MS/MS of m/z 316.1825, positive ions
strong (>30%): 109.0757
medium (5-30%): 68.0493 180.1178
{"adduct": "[M+H]+", "candidate_formulas": "C20H26ClN (-0.5 ppm), C18H22FN3O (+1.7 ppm), C15H23F2N3O2 (-1.9 ppm), C17H27ClFNO (-4.1 ppm); 11 CHNOPSFCl formulas within 5 ppm", "formula": "C18H22FN3O", "fragments": "180.1178 C11H15FN+; 109.0757 C6H9N2+; 68.0493 C4H6N+", "smiles": "Cc1n[nH]c(C)c1CC(=O)N1CCC(c2ccccc2F)CC1", "instrument": "Orbitrap ID-X", "collision_energy": "NCE 60"}
